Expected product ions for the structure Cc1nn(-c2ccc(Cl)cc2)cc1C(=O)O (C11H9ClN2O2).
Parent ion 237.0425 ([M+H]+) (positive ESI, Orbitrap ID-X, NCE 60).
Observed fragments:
MZ=42.0337 I=461
MZ=89.0384 I=155
MZ=90.0462 I=128
MZ=117.0572 I=1000
MZ=125.0152 I=431
MZ=129.0101 I=259
MZ=130.0651 I=235
MZ=131.0729 I=130
MZ=132.0682 I=186
MZ=139.0058 I=297
MZ=150.0106 I=244
MZ=178.0058 I=135
